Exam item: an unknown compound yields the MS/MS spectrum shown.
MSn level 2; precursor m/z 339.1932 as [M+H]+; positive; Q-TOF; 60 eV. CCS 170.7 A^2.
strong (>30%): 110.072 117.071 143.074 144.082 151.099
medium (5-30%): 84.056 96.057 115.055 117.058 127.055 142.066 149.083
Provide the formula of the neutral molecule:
C18H22N6O
Assigned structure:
Cc1nnc2n1CC(C(=O)NCCc1ccc3[nH]ccc3c1)N(C)C2
Substance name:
N-[2-(1H-indol-5-yl)ethyl]-3,7-dimethyl-5H,6H,7H,8H-[1,2,4]triazolo[4,3-a]pyrazine-6-carboxamide
